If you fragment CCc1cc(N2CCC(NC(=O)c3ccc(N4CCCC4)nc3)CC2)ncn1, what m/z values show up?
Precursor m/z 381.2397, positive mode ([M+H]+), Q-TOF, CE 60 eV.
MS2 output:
70.066 (80, C4H8N+), 78.035 (27, C5H4N+), 120.082 (155), 130.066 (29, C9H8N+), 132.069 (26, C8H8N2+), 136.088 (156, C7H10N3+), 147.093 (27, C9H11N2+), 175.087 (999, C10H11N2O+)
